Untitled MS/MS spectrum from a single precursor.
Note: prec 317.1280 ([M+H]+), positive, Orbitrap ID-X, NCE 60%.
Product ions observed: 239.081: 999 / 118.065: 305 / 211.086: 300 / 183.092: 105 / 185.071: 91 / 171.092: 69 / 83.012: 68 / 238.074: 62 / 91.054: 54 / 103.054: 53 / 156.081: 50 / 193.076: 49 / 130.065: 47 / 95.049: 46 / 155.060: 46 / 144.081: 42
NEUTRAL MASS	316.1212
FRAGMENTS	239.081 C14H11N2O2+, 238.074 C14H10N2O2+, 211.086 C13H11N2O+, 185.071 C11H9N2O+, 183.092 C12H11N2+
NEUTRAL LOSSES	C6H6 (benzene) to 239.081
FORMULA	C20H16N2O2
RDBE	14
SMILES	c1ccccc1Cc1c(O)c(C#N)c(C)n(-c2ccccc2)c1=O
